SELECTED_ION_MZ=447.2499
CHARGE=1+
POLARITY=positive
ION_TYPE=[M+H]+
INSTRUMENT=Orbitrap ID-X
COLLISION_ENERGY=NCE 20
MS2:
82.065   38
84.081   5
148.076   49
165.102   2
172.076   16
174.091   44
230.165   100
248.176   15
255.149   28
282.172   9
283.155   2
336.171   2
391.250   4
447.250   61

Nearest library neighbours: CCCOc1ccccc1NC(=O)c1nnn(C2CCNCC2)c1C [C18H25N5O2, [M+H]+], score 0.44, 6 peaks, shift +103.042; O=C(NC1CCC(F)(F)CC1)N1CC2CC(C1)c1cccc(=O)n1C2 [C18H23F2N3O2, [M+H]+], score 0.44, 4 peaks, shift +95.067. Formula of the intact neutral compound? C25H30N6O2. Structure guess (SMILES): Cc1ccc(-n2cc(C(=O)N3CCC(NC(=O)c4cccc(N(C)C)c4)CC3)nn2)cc1C.
